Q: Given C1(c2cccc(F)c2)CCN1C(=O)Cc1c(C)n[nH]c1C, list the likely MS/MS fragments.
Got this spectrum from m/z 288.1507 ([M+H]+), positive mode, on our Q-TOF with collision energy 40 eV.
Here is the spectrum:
MZ  intensity  label
109.076  999  C6H9N2+
166.098  231  C8H12N3O+
137.071  108  C7H9N2O+
135.061  48  C9H8F+
115.054  38  C9H7+
69.058  32  C4H7N+
Collision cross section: 171.8
